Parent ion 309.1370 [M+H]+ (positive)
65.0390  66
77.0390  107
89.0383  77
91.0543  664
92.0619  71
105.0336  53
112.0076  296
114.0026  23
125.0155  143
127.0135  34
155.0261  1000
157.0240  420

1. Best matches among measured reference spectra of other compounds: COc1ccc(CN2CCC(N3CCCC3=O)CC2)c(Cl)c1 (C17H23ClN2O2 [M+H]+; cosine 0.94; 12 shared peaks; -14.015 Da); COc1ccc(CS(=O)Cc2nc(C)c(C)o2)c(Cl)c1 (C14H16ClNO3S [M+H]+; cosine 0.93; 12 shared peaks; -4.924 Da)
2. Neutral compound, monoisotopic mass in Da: 308.1292
3. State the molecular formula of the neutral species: C16H21ClN2O2
4. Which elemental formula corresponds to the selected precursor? C16H22ClN2O2+
5. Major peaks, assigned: 77.0390 C6H5+, 65.0390 C5H5+
6. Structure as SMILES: COc1ccc(CNCC2CC(=O)N(C3CC3)C2)c(Cl)c1
7. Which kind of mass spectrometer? Bruker timsTOF Pro 2
8. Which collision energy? 60 eV
9. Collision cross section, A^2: 169.7
